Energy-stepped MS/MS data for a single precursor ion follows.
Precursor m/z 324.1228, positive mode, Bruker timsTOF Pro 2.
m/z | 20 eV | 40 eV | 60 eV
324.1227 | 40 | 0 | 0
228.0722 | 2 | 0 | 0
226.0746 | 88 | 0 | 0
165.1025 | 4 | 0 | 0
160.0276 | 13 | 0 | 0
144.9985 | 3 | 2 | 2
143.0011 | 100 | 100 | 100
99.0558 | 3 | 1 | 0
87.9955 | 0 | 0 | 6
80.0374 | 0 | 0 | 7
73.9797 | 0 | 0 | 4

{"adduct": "[M+H]+", "fragments": "226.0746 C10H13ClN3O+; 160.0276 C5H7ClN3O+; 143.0011 C5H4ClN2O+", "formula": "C14H18ClN5O2", "smiles": "Cn1cc(OC2CCCC2NC(=O)c2nn(C)cc2Cl)cn1"}
